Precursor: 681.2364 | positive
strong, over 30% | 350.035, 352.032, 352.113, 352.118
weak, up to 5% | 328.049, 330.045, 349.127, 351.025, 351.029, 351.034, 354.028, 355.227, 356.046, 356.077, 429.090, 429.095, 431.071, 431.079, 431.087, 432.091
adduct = [2M+Na]+
formula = C16H18F3NO3
instrument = Bruker timsTOF Pro 2
collision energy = 20 eV
ccs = 241.0
